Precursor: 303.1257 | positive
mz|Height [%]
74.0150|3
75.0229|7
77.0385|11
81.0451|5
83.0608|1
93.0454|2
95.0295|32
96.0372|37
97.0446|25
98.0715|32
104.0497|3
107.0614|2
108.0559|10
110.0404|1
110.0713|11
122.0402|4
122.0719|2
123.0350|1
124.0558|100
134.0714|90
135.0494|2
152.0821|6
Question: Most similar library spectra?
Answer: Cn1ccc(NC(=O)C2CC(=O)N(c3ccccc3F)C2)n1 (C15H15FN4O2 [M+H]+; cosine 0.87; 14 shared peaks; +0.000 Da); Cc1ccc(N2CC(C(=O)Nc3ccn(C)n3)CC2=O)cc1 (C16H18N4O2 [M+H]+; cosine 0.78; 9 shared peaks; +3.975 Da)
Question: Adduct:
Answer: [M+H]+
Question: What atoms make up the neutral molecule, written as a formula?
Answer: C15H15FN4O2
Question: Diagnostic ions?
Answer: 77.0385 = phenyl
Question: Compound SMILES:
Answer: Cc1cc(NC(=O)C2CC(=O)N(c3ccc(F)cc3)C2)[nH]n1
Question: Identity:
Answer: 1-(4-fluorophenyl)-N-(3-methyl-1H-pyrazol-5-yl)-5-oxopyrrolidine-3-carboxamide
Question: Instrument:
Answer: Bruker timsTOF Pro 2
Question: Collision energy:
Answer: 60 eV
Question: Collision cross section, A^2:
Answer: 174.6
